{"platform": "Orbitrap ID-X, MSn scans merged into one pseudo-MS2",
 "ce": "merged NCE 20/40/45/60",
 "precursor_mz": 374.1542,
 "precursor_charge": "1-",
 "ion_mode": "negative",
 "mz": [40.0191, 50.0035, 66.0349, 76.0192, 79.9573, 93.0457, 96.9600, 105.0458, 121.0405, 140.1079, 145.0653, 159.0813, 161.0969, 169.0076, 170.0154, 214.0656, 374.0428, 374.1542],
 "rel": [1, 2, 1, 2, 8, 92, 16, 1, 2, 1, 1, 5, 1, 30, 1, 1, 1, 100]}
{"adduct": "[M-H]-", "formula": "C19H25N3O3S", "fragments": "169.0076 C6H5N2O2S-, 93.0457 C5H5N2-, 79.9573 O3S-", "groups": "sulfonamide, benzene ring, pyridine", "smiles": "CN(C)S(=O)(=O)c1ccc(NCC2(c3ccccc3)CCOCC2)nc1", "name": "N,N-dimethyl-6-{[(4-phenyloxan-4-yl)methyl]amino}pyridine-3-sulfonamide"}
